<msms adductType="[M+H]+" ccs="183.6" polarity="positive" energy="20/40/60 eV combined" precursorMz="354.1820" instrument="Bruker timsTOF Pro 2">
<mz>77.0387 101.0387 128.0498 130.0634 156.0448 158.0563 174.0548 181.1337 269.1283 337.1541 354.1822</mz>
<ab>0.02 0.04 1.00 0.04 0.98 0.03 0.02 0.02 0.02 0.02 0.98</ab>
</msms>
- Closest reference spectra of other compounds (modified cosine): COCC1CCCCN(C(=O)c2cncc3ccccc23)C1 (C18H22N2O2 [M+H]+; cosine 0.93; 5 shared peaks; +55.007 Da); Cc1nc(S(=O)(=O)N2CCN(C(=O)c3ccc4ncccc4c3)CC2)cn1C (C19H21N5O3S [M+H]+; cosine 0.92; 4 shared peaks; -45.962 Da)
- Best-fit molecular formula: C20H23N3O3
- Identify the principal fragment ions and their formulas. 156.0448 C10H6NO+, 130.0634 C9H8N+, 128.0498 C9H6N+
- Translate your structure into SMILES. NC(=O)C1CCOC1C1CCN(C(=O)c2cncc3ccccc23)CC1
- Name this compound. (2R,3S)-2-[1-(isoquinoline-4-carbonyl)piperidin-4-yl]oxolane-3-carboxamide
